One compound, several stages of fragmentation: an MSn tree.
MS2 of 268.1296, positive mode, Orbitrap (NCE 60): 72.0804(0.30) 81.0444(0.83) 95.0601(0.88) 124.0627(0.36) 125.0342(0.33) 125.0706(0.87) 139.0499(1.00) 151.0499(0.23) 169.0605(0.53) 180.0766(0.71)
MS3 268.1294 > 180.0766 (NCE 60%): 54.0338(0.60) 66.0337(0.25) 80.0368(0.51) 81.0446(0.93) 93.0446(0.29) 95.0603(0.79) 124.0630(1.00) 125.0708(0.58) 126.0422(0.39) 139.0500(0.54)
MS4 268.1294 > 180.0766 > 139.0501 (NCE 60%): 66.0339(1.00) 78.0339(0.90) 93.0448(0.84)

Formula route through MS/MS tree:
C12H18N3O4+ -(C4H8O2)-> C8H10N3O2+ -(C2H3N)-> C6H7N2O2+
Question: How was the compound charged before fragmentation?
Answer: [M+H]+
Question: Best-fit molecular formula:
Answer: C12H17N3O4
Question: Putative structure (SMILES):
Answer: CCCN(CC(=O)O)C(=O)c1cnc2n1CCOC2
